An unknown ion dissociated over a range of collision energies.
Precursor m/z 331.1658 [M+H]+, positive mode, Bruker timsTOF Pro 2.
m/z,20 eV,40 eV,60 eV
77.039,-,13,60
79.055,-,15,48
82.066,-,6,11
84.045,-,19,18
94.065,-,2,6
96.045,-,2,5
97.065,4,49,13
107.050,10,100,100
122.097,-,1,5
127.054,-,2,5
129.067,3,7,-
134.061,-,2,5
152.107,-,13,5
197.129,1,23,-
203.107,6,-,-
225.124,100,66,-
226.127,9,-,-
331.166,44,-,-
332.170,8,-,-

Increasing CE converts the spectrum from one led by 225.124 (C11H17N2O3+) to one led by 107.050 (C7H7O+).
Which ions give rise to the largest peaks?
225.124 C11H17N2O3+, 197.129 C10H17N2O2+, 152.107 C9H14NO+, 107.050 C7H7O+, 97.065 C6H9O+, 84.045 C4H6NO+, 82.066 C5H8N+, 79.055 C6H7+
Which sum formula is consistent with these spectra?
C18H22N2O4
Putative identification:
3-{4,5-dihydro-3H-spiro[1,4-benzoxazepine-2,4'-oxan]-4-yl}piperidine-2,6-dione
SMILES:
O=C1CCC(N2Cc3ccccc3OC3(CCOCC3)C2)C(=O)N1
